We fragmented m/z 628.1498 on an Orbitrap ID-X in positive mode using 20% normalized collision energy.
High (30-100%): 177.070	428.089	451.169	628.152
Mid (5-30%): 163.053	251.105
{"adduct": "[M+H]+", "neutral_mass": "627.1422", "formula": "C29H27F2N5O5S2", "fragments": "177.070 C6H13N2O2S+, 163.053 C5H11N2O2S+", "smiles": "COc1ncc(-c2ccc3nccc(C#CCN4CCN(S(C)(=O)=O)CC4)c3c2)cc1NS(=O)(=O)c1ccc(F)cc1F"}
